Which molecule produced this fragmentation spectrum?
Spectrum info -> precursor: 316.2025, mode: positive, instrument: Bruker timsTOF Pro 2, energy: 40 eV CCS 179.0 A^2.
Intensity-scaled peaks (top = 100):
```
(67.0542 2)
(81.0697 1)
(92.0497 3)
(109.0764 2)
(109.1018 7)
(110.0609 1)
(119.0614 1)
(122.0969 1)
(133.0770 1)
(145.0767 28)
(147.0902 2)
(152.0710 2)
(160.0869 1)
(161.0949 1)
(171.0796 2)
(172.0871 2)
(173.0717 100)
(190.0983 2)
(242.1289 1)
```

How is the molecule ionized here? [M+H]+. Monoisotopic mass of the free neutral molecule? 315.1947. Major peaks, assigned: 173.0717 C10H9N2O+, 145.0767 C9H9N2+, 109.1018 C8H13+. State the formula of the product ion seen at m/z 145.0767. C9H9N2+. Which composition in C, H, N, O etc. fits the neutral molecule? C18H25N3O2. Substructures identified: secondary amine, pyridine, pyrimidine. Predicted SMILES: C1(C)(C)OC(C)(C)CC1NCc1cc(=O)n2c(C)cccc2n1. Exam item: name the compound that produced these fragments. 6-methyl-2-{[(2,2,5,5-tetramethyloxolan-3-yl)amino]methyl}-4H-pyrido[1,2-a]pyrimidin-4-one.
